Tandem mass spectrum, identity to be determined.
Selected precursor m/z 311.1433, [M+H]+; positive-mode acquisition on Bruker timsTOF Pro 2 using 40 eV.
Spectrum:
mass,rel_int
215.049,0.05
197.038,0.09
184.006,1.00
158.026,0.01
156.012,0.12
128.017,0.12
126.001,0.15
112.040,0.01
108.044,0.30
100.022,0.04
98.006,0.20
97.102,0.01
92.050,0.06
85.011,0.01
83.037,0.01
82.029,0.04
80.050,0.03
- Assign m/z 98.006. C4H4NS+
- The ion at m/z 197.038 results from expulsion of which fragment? C7H14O
- Determine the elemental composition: C15H22N2O3S
- Double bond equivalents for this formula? 6
- Candidate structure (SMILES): C(=O)(c1ncccc1S(C)(=O)=O)N(C)C1CCCCCC1
